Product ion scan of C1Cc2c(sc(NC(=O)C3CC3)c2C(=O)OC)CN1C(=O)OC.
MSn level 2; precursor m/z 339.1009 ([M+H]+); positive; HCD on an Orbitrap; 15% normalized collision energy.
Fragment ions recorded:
Mz 69.033 Int 16; Mz 196.042 Int 3; Mz 239.049 Int 4; Mz 271.075 Int 17; Mz 307.075 Int 100
